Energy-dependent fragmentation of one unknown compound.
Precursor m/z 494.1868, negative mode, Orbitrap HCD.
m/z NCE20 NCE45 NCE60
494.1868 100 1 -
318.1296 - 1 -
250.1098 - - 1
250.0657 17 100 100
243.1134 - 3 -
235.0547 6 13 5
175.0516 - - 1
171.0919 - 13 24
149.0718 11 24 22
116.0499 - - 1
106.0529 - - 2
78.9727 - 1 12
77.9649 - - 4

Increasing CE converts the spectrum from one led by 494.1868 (C25H28N5O4S-) to one led by 250.0657 (C11H12N3O2S-).
{"adduct": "[M-H]-", "fragments": "250.0657 C11H12N3O2S-; 235.0547 C11H11N2O2S-; 149.0718 C8H9N2O-; 78.9727 HNO2S-", "formula": "C25H29N5O4S", "smiles": "CC(=O)Nc1ccc(NC(=O)C2CCN(S(=O)(=O)c3c(C)nn(-c4ccccc4)c3C)CC2)cc1", "name": "1-[(3,5-DIMETHYL-1-PHENYL-1H-PYRAZOL-4-YL)SULFONYL]-N-(4-ACETAMIDOPHENYL)PIPERIDINE-4-CARBOXAMIDE"}
